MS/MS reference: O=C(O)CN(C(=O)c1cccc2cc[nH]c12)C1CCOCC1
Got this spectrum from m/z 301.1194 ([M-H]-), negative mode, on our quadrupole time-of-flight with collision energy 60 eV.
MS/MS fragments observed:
m/z Height label
114.035 7 C8H4N-
115.043 22 C8H5N-
116.051 100 C8H6N-
173.072 2 C10H9N2O-
